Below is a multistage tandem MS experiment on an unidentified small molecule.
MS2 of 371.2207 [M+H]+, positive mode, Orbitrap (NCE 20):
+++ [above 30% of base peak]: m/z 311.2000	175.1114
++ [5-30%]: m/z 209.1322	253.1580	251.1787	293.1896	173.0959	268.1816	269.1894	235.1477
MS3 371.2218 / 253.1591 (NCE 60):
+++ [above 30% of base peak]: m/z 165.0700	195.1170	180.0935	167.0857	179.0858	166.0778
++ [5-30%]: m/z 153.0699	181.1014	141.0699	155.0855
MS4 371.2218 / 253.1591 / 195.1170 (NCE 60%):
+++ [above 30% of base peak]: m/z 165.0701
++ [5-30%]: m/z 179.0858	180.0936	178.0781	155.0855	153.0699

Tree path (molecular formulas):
C23H31O4+, minus C5H10O3 gives C18H21O+, minus C3H6O gives C15H15+
FORMULA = C23H30O4
CLASS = Pregnane steroids
SMILES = C12C=C(C)C3=CC(=O)CCC3C1CCC1(C)C2CCC1(OC(C)=O)C(C)=O
NAME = Nomegestrol acetate
